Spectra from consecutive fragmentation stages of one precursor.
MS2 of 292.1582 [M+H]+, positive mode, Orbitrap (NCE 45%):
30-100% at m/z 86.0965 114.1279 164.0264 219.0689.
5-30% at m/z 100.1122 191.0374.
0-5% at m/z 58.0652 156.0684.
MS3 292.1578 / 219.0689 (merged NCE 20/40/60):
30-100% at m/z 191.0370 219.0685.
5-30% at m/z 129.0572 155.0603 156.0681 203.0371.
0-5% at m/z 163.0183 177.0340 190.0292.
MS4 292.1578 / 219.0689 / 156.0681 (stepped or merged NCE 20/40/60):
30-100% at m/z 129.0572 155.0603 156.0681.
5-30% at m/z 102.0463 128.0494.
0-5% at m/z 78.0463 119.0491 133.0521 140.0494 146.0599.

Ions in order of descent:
C16H23ClN3+, minus C4H11N gives C12H12ClN2+, minus C2H4Cl gives C10H8N2+
Elemental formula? C16H22ClN3. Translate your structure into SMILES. CCN(CC)CCCNc1ccnc2cc(Cl)ccc12. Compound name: AQ-13 free base.
